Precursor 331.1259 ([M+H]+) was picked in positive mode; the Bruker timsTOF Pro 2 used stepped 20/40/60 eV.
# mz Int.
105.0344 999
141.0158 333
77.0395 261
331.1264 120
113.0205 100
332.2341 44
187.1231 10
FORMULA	C18H16F2N2O2
SMILES	O=C(c1ccccc1)N1CCN(C(=O)c2ccc(F)cc2F)CC1
